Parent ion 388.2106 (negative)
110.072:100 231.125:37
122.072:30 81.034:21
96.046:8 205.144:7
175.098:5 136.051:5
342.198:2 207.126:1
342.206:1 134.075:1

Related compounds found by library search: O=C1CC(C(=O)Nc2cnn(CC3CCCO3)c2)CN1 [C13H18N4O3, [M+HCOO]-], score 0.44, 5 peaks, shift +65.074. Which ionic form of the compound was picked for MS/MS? [M+HCOO]-. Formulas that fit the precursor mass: C17H25N7O (+1.0 ppm), C17H33N3S2 (+2.4 ppm), C22H27F2N (+3.6 ppm), C17H30FN3OS (+8.8 ppm); 23 CHNOPSFCl formulas within 10 ppm. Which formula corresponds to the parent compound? C17H25N7O. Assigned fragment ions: 231.125 C12H15N4O-; 122.072 C6H8N3-; 110.072 C5H8N3-. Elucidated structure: CCn1cc(NC(=O)NC2CCN(c3cc(C)nc(C)n3)CC2)cn1. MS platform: Bruker timsTOF Pro 2. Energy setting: 40 eV. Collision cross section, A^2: 209.2.
